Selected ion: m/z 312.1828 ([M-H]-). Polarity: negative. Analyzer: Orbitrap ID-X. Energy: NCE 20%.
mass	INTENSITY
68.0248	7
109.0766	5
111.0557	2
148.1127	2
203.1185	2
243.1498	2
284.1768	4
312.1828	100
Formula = C17H23N5O
Fragments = 109.0766 C6H9N2-; 68.0248 C2H2N3-
Rdbe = 9
Smiles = n1ccn(CC2CN(C(=O)Nc3ccc(C(C)(C)C)cc3)C2)n1
